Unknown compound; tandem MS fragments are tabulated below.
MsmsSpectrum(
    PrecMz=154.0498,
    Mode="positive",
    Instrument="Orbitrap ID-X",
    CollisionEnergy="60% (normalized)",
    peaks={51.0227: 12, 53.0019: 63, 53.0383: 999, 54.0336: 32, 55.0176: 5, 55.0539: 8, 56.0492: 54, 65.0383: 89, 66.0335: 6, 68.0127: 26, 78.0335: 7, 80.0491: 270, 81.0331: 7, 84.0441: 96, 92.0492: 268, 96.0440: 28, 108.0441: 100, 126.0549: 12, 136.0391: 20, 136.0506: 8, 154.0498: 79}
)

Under [M+H]+, neutral M equals 154.0498 - 1.0073 = 153.0425 Da.
Against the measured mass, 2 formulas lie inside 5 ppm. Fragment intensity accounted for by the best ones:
C7H7NO3 -0.5 ppm, 100%
C5H9F2NS +1.0 ppm, 52%
In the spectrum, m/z 92.0492 is attributed to C6H6N+ from C7H7NO3, which C5H9F2NS cannot reproduce.
Of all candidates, C7H7NO3 explains the product ions best (-0.5 ppm, RDBE 5).
The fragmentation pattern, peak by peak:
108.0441 C6H6NO+, loss of formic acid (or H2O + CO) (CH2O2)
92.0492 C6H6N+, loss of CH2O3
80.0491 C5H6N+, loss of C2H2O3
Output: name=4-hydroxy-5-methylpyridine-3-carboxylic acid; formula=C7H7NO3; smiles=Cc1c[nH]cc(C(=O)O)c1=O
